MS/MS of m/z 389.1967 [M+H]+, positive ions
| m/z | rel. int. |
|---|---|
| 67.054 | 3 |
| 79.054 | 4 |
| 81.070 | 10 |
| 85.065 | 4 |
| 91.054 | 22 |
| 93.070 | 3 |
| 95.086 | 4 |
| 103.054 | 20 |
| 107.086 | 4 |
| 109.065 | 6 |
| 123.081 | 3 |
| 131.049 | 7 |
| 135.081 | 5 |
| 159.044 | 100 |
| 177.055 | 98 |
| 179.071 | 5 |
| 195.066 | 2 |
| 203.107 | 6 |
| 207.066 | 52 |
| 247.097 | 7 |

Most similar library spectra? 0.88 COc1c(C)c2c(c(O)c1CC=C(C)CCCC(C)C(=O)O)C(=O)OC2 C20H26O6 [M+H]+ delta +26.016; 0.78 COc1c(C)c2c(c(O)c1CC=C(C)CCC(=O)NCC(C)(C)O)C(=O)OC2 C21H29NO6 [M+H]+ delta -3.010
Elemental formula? C22H28O6
Note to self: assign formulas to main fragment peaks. 207.066 C11H11O4+; 177.055 C10H9O3+; 159.044 C10H7O2+
What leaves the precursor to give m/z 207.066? C11H18O2
Resolved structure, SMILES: COc1c(C)c2c(c(O)c1CC=C(C)CCC=C(C)CCC(=O)O)C(=O)OC2
Annotated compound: Mycophenolic acid IV
MS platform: Orbitrap ID-X
Collision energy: NCE 60
